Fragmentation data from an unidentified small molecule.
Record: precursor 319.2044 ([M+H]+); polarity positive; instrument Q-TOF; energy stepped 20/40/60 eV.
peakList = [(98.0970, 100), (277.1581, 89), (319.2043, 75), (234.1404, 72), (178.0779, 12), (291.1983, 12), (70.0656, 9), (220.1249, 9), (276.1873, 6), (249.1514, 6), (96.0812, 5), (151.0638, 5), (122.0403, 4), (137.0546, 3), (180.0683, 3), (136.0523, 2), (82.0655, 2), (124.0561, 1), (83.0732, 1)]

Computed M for [M+H]+: 319.2044 - 1.0073 = 318.1971
Within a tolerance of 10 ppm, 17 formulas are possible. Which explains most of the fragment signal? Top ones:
C16H23FN6 +0.9 ppm, 65%
C15H30N2O3S -1.9 ppm, 59%
C13H24F2N6O -2.6 ppm, 31%
C16H23FN6 (+0.9 ppm, RDBE 8) gives the best fit to the product ions.
What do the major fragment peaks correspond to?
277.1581 C13H18FN6+, loss of propene (C3H6)
122.0403 C7H5FN+, loss of C9H19N5
98.0970 C6H12N+, loss of C10H12FN5
96.0812 C6H10N+, loss of C10H14FN5
70.0656 C4H8N+, loss of C12H16FN5
The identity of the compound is CC(C)n1nnnc1-c1ccc(NC2CCN(C)CC2)cc1F, formula C16H23FN6.
